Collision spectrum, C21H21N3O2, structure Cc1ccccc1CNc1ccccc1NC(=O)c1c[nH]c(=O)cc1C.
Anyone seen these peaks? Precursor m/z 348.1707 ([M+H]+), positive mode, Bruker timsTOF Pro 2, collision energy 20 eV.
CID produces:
STRONG, 30-100%:
136.0402 105.0707
MEDIUM, 5-30%:
348.1707 213.1391
Ion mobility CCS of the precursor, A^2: 183.4
